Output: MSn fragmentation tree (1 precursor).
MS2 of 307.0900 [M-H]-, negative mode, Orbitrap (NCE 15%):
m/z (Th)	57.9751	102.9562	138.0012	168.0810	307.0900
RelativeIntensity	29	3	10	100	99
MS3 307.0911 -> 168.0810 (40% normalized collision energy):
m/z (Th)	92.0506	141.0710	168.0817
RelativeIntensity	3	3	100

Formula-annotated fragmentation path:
C18H15N2OS- -(C6H5NOS)-> C12H10N-
formula	C18H16N2OS
smiles	c1cc(NC(=S)NCc2ccco2)ccc1-c1ccccc1
